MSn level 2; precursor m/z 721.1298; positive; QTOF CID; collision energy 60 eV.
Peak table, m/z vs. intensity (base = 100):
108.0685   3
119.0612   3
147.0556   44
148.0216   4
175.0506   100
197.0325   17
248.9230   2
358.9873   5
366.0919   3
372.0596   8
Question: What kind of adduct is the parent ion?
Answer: [2M+Na]+
Question: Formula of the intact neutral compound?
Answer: C16H13F2N3O2S
Question: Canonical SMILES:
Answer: Cc1ccn(CC(=O)Nc2ccccc2SC(F)F)c(=O)c1C#N
